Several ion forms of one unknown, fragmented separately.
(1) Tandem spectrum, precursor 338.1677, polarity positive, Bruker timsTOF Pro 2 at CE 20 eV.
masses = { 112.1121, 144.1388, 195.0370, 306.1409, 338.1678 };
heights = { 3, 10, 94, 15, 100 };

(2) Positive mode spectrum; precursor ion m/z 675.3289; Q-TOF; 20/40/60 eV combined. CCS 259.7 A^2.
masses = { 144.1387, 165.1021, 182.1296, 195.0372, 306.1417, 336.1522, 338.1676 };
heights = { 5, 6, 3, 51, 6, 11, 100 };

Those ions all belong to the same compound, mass 337.1604 from 338.1677 as [M+H]+; 337.1608 from 675.3289 as [2M+H]+.
1. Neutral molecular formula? C17H21F2N3O2
2. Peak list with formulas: from the [2M+H]+ precursor, 338.1676 C17H22F2N3O2+; 336.1522 C17H20F2N3O2+; 306.1417 C16H18F2N3O+; 144.1387 C8H18NO+
3. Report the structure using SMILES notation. COC1CCN(C(=O)c2ccc3[nH]c(C(F)F)nc3c2)CC1(C)C
